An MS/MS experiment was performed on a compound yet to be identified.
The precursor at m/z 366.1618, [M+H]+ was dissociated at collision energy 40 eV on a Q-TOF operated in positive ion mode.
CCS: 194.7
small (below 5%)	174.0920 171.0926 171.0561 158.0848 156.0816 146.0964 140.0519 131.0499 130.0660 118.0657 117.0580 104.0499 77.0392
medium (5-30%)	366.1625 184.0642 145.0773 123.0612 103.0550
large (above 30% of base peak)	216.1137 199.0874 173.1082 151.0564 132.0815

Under [M+H]+, neutral M equals 366.1618 - 1.0073 = 365.1545 Da.
formula_candidates=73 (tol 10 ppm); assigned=C21H20FN3O2; error=+1.6 ppm; rdbe=13
Given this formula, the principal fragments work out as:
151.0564 C9H8FO+, loss of C12H13N3O
123.0612 C8H8F+, loss of C13H13N3O2
118.0657 C8H8N+, loss of C13H13FN2O2
This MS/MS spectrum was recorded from CCc1c(C(=O)NC2CCOc3c(F)cccc32)cnn1-c1ccccc1, which has the formula C21H20FN3O2.
